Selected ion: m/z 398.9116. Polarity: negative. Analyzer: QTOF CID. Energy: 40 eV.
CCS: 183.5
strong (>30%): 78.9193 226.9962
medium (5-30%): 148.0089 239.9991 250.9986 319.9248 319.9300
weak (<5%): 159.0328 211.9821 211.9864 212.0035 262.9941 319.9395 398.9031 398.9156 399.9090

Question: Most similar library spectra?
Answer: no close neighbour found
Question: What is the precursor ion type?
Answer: [M-H]-
Question: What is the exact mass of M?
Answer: 399.9187
Question: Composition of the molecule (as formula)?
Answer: C13H9BrN2O4S2
Question: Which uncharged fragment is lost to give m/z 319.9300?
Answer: CH3O2S
Question: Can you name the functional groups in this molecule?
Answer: amide, sulfone, benzene ring, furan, thiazole, aryl bromide
Question: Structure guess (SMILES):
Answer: CS(=O)(=O)c1ccc2nc(NC(=O)c3ccc(Br)o3)sc2c1
